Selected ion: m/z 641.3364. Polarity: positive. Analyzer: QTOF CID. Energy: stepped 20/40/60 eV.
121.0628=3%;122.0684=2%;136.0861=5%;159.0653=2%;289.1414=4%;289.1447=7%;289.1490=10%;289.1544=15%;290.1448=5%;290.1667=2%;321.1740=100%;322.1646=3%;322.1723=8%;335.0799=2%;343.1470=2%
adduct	[2M+H]+
neutral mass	320.1649
formula	C16H21FN4O2
fragments	136.0861 C7H10N3+
smiles	COCc1nc2n(n1)CC(NCc1cccc(OC)c1F)CC2
name	N-[(2-fluoro-3-methoxyphenyl)methyl]-2-(methoxymethyl)-5H,6H,7H,8H-[1,2,4]triazolo[1,5-a]pyridin-6-amine
